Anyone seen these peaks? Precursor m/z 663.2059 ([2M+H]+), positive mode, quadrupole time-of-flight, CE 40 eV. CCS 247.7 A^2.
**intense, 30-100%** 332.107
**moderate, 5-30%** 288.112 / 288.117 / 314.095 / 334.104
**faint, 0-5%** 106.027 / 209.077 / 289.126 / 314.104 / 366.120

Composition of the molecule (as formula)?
C16H17N3O3S
Formula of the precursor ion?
C32H35N6O6S2+
Detected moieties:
carboxylic acid; amide; pyridine; piperidine; thiazole
Q: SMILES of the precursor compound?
Cc1nc(C2CCN(C(=O)c3cccnc3)CC2)sc1C(=O)O
